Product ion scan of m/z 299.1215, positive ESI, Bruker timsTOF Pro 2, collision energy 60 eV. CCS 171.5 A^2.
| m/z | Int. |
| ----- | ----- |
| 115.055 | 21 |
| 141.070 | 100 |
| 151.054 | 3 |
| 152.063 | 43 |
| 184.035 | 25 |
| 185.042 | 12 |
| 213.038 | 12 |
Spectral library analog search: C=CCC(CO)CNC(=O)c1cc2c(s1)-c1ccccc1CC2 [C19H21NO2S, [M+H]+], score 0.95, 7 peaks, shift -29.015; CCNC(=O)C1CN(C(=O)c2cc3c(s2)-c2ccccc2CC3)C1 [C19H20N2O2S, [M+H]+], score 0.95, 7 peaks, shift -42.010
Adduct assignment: [M+H]+
Mass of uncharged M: 298.1140
Composition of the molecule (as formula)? C17H18N2OS
Suggested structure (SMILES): NC1CCN(C(=O)c2cc3c(s2)-c2ccccc2CC3)C1
